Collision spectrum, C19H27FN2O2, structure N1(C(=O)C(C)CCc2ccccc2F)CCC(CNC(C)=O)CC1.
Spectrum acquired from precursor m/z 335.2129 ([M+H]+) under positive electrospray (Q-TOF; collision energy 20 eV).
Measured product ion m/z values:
- (98.097 8)
- (109.046 15)
- (151.092 17)
- (157.134 100)
- (179.087 5)
- (335.213 73)
